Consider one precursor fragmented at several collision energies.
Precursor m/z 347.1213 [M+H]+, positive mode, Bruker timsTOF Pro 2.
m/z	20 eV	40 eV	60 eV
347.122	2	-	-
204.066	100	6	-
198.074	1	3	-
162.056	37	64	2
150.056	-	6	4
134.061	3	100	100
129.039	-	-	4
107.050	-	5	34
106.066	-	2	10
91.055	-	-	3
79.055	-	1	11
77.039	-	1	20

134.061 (C8H8NO+) becomes the base peak at high energy, while 204.066 (C11H10NO3+) holds that role at low energy.
Top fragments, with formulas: 204.066 C11H10NO3+, 134.061 C8H8NO+, 106.066 C7H8N+, 79.055 C6H7+, 77.039 C6H5+
Based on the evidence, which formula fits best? C18H16F2N2O3
2D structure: CN(C(=O)CCN1C(=O)COc2ccccc21)c1c(F)cccc1F
